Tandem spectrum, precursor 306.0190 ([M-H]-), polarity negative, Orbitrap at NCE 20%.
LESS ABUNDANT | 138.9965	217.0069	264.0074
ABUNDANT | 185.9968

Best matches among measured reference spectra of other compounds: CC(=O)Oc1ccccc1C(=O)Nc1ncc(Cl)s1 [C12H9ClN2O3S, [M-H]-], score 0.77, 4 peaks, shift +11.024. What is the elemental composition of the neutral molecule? C12H9N3O5S. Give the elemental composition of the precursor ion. C12H8N3O5S-. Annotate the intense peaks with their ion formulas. 264.0074 C10H6N3O4S-; 217.0069 C10H5N2O2S-. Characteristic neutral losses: C2H2O (ketene) to 264.0074. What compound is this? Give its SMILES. CC(=O)Oc1ccccc1C(=O)Nc1ncc([N+](=O)[O-])s1. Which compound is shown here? Nitazoxanide.
